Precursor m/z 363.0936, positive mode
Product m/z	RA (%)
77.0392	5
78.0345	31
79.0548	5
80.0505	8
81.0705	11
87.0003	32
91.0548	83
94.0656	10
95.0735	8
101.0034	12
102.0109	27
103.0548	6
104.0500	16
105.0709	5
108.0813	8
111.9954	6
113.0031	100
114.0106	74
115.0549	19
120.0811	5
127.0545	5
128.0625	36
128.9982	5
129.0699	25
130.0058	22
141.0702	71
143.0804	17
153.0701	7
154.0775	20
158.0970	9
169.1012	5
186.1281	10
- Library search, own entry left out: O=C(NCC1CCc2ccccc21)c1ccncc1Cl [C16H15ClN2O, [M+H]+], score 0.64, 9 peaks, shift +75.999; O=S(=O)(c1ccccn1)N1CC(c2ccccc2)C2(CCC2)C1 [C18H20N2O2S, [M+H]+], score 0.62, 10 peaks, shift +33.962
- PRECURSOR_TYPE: [M+H]+
- Possible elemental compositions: C13H22ClF3N2S2 (-0.5 ppm), C15H22O6S2 (+1.5 ppm), C18H19ClN2O2S (+2.1 ppm), C14H17F3N4S2 (+4.6 ppm), C19H11F5N2 (+5.8 ppm); 130 CHNOPSFCl formulas within 10 ppm
- Composition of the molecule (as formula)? C18H19ClN2O2S
- Top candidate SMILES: O=S(=O)(c1cncc(Cl)c1)N1CC(c2ccccc2)C2(CCC2)C1
- Molecule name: 6-[(5-chloropyridin-3-yl)sulfonyl]-8-phenyl-6-azaspiro[3.4]octane
- MS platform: Bruker timsTOF Pro 2
- CE: 60 eV
- Collision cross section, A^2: 180.0
